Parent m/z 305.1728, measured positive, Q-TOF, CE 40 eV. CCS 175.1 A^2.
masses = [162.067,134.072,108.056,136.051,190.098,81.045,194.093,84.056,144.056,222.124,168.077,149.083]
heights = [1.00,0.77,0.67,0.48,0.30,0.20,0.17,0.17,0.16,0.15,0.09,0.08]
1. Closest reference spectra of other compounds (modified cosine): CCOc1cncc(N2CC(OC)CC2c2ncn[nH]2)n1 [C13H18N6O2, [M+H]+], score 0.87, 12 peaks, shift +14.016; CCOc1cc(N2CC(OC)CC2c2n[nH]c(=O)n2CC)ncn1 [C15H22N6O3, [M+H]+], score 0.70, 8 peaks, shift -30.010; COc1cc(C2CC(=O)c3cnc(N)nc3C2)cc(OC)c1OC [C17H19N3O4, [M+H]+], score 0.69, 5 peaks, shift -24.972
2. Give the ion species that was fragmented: [M+H]+
3. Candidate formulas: C13H24F4O3 (-2.1 ppm), C14H20N6O2 (+2.5 ppm), C13H24N2O6 (+6.9 ppm), C15H29O2PS (+9.7 ppm); 23 CHNOPSFCl formulas within 10 ppm
4. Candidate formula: C14H20N6O2
5. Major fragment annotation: 162.067 C8H8N3O+, 134.072 C7H8N3+, 108.056 C5H6N3+
6. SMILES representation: CCOc1cncc(N2CC(OC)CC2c2nc(C)n[nH]2)n1
